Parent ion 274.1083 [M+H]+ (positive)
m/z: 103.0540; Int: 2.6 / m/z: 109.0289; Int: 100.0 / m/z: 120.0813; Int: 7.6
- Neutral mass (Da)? 273.1001
- Proposed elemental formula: C15H15NO4
- Indicative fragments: 120.0813 = phenylalanine immonium
- Enter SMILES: c1(C(=O)NC(Cc2ccccc2)C(=O)O)ccc(C)o1
- Which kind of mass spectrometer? Bruker timsTOF Pro 2
- Energy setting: 40 eV
- CCS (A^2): 157.3
